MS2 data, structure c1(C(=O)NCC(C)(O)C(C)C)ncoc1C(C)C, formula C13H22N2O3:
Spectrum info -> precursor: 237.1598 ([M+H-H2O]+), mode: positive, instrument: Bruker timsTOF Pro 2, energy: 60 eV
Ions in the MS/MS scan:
dominant, > 30 %: [82.065 [C5H8N+], 138.056 [C7H8NO2+]]
intermediate, 5–30 %: [83.086 [C6H11+], 96.009 [C4H2NO2+], 108.044 [C6H6NO+], 110.060 [C6H8NO+]]
minor, ≤ 5 %: [67.042 [C4H5N+], 68.014 [C3H2NO+], 71.049 [C4H7O+], 92.050 [C6H6N+]]
CCS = 151.7
